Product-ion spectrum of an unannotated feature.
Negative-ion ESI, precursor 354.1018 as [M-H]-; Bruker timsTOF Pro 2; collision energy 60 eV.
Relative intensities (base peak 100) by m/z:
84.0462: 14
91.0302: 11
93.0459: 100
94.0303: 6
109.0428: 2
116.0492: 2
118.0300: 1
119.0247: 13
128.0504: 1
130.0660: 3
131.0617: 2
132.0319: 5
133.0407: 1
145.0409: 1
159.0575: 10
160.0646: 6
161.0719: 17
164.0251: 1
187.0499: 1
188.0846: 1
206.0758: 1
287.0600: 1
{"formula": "C19H18ClN3O2", "groups": "amide; benzene ring; pyridine; aryl chloride", "smiles": "N1(C(=O)c2ccnc(NC(=O)C3CC3)c2)CCc2c(Cl)cccc2C1"}
